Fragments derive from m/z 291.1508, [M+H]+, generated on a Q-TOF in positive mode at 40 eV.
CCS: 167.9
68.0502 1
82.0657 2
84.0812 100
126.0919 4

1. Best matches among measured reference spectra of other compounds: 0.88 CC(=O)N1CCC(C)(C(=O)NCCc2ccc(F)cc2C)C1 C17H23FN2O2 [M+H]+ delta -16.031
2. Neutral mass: 290.1431
3. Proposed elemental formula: C16H19FN2O2
4. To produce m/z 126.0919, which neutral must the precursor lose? C9H8FNO
5. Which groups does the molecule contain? amide, benzene ring, pyrrolidine, aryl fluoride
6. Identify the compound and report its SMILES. CC(=O)N1CCC(C)(C(=O)N2CCc3c(F)cccc32)C1
